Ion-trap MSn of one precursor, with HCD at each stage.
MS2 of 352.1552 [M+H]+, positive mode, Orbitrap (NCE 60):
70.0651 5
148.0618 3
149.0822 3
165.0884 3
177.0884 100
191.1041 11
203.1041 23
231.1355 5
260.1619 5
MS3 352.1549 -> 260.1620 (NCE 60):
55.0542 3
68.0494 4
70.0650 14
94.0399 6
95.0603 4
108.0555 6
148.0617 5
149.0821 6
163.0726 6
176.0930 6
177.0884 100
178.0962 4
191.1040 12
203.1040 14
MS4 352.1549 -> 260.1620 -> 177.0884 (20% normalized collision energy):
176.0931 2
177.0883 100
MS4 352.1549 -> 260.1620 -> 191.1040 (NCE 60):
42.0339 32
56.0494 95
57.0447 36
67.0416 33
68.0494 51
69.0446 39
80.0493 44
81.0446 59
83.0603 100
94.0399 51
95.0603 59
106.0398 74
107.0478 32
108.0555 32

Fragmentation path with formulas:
C14H22N7O2S+ -(C2H4O2S)-> C12H18N7+ -(C5H9N)-> C7H9N6+
C14H22N7O2S+ -(C2H4O2S)-> C12H18N7+ -(C4H7N)-> C8H11N6+
- Which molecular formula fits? C14H21N7O2S
- Deduced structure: c1(-c2nnc(N3CCC(N4CCCS4(=O)=O)CC3)n2C)ccn[nH]1
